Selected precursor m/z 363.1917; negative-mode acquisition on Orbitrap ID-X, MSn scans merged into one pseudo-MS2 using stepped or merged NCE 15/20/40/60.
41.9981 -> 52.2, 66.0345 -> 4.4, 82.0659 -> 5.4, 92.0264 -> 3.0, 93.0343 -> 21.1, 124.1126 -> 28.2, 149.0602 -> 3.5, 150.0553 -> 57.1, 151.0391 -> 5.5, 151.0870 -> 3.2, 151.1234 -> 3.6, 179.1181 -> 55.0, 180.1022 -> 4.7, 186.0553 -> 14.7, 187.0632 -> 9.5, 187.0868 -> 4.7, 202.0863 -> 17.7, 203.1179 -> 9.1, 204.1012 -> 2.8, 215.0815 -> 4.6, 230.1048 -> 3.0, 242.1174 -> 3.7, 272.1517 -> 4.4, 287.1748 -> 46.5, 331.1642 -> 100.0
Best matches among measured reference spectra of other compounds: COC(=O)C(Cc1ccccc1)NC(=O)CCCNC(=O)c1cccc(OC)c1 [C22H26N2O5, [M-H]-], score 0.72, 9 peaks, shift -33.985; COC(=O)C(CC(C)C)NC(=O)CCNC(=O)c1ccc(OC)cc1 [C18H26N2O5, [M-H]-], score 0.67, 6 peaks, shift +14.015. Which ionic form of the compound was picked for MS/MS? [M-H]-. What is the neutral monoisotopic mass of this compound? 364.1998. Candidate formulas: C20H29FN2OS (+1.4 ppm), C19H28N2O5 (-2.3 ppm), C19H34ClFOS (-3.6 ppm), C20H32N2S2 (-4.7 ppm); 20 CHNOPSFCl formulas within 5 ppm. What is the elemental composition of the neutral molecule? C19H28N2O5. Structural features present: ester; amide; methoxy; benzene ring. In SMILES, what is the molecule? COC(=O)C(CC(C)C)NC(=O)CCCNC(=O)c1ccc(OC)cc1. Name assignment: methyl N-(4-(((4-methoxyphenyl)carbonyl)amino)butanoyl)leucinate.
